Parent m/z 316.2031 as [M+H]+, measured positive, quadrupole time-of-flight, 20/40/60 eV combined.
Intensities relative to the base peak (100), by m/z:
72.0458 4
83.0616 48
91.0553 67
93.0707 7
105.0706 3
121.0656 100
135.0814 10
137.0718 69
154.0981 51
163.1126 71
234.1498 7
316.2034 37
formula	C18H25N3O2
smiles	COc1ccccc1CC(C)(C)NC(=O)CCn1cc(C)cn1
